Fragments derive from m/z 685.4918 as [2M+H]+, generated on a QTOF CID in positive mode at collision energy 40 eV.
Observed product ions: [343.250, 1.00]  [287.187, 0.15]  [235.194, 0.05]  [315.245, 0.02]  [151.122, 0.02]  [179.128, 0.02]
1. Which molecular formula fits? C20H30N4O
2. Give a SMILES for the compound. Cc1cccc(OC2CCCCC2NCc2cn(C(C)(C)C)nn2)c1
